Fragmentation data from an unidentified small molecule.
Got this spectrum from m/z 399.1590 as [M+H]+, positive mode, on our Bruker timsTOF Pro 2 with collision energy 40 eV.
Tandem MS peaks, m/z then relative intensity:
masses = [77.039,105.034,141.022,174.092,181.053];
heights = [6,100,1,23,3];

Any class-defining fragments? 105.034 = benzoyl; 77.039 = phenyl. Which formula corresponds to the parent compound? C21H23ClN4O2. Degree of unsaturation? 12. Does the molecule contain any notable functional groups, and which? amide, aniline nitrogen, benzene ring, pyridine, pyrrolidine, aryl chloride. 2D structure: O=C(NC1CCN(c2ncccc2Cl)C1)C1CCCN1C(=O)c1ccccc1.
